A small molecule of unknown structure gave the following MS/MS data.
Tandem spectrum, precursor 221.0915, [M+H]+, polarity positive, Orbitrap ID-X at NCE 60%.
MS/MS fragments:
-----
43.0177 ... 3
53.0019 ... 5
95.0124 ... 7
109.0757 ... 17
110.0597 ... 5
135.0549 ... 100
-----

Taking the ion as [M+H]+, the neutral mass is 221.0915 - 1.0073 = 220.0842 Da.
Exam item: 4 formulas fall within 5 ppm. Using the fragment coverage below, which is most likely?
C6H13ClN6O +1.3 ppm, 100%
C9H14F2N2S -1.6 ppm, 12%
C11H12N2O3 -2.6 ppm, 100%
C6H12F4N2O2 +3.3 ppm, 0%
Fragment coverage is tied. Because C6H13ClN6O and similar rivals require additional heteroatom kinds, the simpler C11H12N2O3 is chosen (-2.6 ppm; RDBE 7).
Breaking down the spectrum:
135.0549 C7H7N2O+, loss of C4H6O2
109.0757 C6H9N2+, loss of C5H4O3
95.0124 C5H3O2+, loss of C6H10N2O
53.0019 C3HO+, loss of C8H12N2O2
Substructures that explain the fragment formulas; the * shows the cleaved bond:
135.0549 *C(=O)Nc1ccnc(C)c1
109.0757 *Nc1ccnc(C)c1
95.0124 *C(=O)C1(C(*)=O)CC1
Output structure Cc1cc(NC(=O)C2(C(=O)O)CC2)ccn1, formula C11H12N2O3.
